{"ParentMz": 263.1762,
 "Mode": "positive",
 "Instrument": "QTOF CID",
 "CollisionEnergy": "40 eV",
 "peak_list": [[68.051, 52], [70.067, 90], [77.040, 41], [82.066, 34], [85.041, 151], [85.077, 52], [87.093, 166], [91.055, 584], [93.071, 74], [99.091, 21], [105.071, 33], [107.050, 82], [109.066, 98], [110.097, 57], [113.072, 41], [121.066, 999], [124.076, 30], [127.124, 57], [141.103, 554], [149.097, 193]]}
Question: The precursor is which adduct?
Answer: [M+H]+
Question: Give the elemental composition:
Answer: C15H22N2O2
Question: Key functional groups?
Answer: amide, primary amine, benzene ring, pyrrolidine
Question: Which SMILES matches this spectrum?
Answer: CCC(Oc1cccc(C)c1)C(=O)N1CCC(N)C1
